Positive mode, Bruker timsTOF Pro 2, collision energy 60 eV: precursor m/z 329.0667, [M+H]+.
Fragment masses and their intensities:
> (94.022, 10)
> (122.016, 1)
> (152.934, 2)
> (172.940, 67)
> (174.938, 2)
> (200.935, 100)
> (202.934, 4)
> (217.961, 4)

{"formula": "C14H18BrFN2O", "name": "5-bromo-N-[2-(dimethylamino)cyclopentyl]-2-fluorobenzamide", "smiles": "C1CC(NC(=O)c2cc(Br)ccc2F)C(N(C)C)C1"}
